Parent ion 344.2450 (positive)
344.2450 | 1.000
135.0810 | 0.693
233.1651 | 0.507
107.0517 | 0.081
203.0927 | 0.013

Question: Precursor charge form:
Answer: [M+H]+
Question: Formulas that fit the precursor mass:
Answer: C19H29N5O (+1.5 ppm), C16H30FN5O2 (-1.8 ppm), C17H34N3O2P (-3.3 ppm), C14H29F4N5 (+5.3 ppm), C16H33N5OS (-8.3 ppm); 12 CHNOPSFCl formulas within 10 ppm
Question: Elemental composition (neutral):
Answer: C19H29N5O
Question: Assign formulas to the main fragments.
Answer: 233.1651 C14H21N2O+; 135.0810 C9H11O+
Question: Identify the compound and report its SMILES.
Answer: CCOc1ccc(CN2CCN(Cc3nnc(CC)n3C)CC2)cc1
Question: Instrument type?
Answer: Bruker timsTOF Pro 2
Question: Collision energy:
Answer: 20 eV
Question: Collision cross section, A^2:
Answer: 273.1
